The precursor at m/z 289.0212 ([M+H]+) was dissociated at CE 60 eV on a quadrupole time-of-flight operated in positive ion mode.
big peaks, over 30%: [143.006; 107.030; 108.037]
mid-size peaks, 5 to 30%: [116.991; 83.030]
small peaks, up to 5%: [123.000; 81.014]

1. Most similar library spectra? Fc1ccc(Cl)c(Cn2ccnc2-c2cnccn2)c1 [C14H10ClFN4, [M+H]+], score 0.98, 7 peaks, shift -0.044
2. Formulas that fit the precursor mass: C12H8N4OS2 (-0.1 ppm), C11H10ClFN2O2S (+1.3 ppm), C9H9N2O7P (-2.8 ppm), C10H13N2O2PS2 (-5.8 ppm), C12H2F6N2 (+5.9 ppm); 61 CHNOPSFCl formulas within 10 ppm
3. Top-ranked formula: C11H10ClFN2O2S
4. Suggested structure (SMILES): CS(=O)(=O)c1nccn1Cc1ccc(F)c(Cl)c1
